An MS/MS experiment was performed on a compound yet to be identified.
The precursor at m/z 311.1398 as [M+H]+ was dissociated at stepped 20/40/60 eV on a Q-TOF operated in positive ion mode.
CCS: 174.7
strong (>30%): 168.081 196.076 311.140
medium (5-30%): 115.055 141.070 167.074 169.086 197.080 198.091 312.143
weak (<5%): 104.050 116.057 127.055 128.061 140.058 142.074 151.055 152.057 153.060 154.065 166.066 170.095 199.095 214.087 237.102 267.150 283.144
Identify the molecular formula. C18H18N2O3
Exam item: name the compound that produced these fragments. 1-(2-methyl-6-phenylpyridine-3-carbonyl)pyrrolidine-2-carboxylic acid
What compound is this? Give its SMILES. Cc1nc(-c2ccccc2)ccc1C(=O)N1CCCC1C(=O)O
